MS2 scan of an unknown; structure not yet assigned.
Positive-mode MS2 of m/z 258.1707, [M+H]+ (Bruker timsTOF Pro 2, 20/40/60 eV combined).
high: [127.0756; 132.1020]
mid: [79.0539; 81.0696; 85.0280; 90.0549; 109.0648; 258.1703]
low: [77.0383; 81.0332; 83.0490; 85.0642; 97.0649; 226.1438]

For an [M+H]+ ion, the uncharged species has mass 258.1707 - 1.0073 = 257.1634 Da.
Against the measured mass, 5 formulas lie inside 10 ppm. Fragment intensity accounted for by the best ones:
C14H19N5 -2.4 ppm, 12%
C13H23NO4 +2.8 ppm, 78%
C11H20FN5O -6.9 ppm, 25%
C14H24FNS +8.1 ppm, 12%
The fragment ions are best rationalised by C13H23NO4 (delta +2.8 ppm, RDBE 3).
Fragment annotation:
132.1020 C6H14NO2+, loss of C7H10O2
127.0756 C7H11O2+, loss of C6H13NO2
109.0648 C7H9O+, loss of C6H15NO3
90.0549 C3H8NO2+, loss of C10H16O2
85.0280 C4H5O2+, loss of C9H19NO2
81.0696 C6H9+, loss of C7H15NO4
81.0332 C5H5O+, loss of C8H19NO3
79.0539 C6H7+, loss of C7H17NO4
77.0383 C6H5+, loss of C7H19NO4
Bond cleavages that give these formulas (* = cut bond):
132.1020 *N(CC(=O)OC)C(C)C
127.0756 *C(=O)CCC1CCCO1
90.0549 *N(*)CC(=O)OC
Verdict: COC(=O)CN(C(=O)CCC1CCCO1)C(C)C (formula C13H23NO4).
